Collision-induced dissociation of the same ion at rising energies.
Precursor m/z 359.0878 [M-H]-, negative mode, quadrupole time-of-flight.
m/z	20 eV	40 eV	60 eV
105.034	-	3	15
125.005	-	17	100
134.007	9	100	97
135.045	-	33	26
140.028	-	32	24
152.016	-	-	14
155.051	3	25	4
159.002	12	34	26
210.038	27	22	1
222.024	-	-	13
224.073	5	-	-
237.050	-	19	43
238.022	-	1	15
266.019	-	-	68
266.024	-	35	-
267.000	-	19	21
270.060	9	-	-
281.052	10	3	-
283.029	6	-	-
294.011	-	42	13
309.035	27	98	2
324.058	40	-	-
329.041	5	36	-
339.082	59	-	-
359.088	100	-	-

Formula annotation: C18H17FN2O3S
What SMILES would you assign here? COc1cc(C(C)NC(=O)c2ccc3ncsc3c2)c(F)cc1OC
Identify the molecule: N-[1-(2-fluoro-4,5-dimethoxyphenyl)ethyl]-1,3-benzothiazole-6-carboxamide
